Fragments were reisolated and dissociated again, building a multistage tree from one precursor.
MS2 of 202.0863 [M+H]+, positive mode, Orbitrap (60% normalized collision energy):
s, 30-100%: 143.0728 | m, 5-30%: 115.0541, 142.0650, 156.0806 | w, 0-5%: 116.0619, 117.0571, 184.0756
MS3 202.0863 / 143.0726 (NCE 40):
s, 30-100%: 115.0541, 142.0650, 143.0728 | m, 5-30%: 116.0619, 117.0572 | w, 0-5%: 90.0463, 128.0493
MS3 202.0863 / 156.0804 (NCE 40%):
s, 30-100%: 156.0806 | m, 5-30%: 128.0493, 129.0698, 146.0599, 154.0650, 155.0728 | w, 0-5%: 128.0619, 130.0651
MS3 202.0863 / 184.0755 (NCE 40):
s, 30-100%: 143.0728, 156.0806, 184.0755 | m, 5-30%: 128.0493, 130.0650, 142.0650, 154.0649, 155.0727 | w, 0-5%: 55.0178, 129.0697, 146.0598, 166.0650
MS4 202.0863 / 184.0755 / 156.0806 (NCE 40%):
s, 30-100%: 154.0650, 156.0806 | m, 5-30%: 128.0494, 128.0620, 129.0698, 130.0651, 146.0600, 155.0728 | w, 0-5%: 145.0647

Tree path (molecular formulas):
C12H12NO2+, minus C2H3O2 gives C10H9N+
C12H12NO2+, minus CH2O2 gives C11H10N+
C12H12NO2+, minus H2O gives C12H10NO+, minus CO gives C11H10N+
1. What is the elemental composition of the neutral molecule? C12H11NO2
2. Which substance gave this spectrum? 3-(QUINOLIN-3-YL)PROPANOIC ACID
3. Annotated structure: O=C(O)CCc1cnc2ccccc2c1
